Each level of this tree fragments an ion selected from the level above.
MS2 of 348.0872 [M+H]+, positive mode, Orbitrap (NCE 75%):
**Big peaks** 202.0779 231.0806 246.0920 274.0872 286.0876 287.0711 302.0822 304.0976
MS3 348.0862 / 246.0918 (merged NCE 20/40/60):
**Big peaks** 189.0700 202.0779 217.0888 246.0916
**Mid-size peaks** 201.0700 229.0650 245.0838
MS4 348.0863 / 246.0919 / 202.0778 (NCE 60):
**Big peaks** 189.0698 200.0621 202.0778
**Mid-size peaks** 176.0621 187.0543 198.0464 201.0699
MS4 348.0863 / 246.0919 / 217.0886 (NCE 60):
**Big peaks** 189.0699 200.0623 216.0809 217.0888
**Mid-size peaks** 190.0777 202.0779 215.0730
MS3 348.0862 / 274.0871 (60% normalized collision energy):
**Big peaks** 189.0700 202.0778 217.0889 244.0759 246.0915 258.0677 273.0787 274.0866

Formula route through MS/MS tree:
C20H14NO5+, minus C2H2O3 gives C18H12NO2+
Question: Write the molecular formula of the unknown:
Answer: C20H13NO5
Question: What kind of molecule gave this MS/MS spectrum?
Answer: Organoheterocyclic compounds > Benzopyrans > 1-benzopyrans
Question: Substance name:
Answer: 6-Aminofluorescein
Question: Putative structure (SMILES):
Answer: Nc1ccc2c(c1)C1(OC2=O)c2ccc(O)cc2Oc2cc(O)ccc21
